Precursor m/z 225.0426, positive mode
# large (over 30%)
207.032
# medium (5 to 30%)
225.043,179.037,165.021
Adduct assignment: [M+H]+. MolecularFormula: C10H9ClN2O2. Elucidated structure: O=C(O)CCc1nc2c(Cl)cccc2[nH]1. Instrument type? Orbitrap ID-X. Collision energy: NCE 30%.
